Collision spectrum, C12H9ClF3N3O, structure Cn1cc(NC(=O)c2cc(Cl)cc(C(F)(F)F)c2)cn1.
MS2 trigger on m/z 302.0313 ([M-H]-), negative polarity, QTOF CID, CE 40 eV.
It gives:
strong (>30%): 107.0114 178.9881
medium (5-30%): 95.0253 108.0206 122.0348
CCS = 163.6
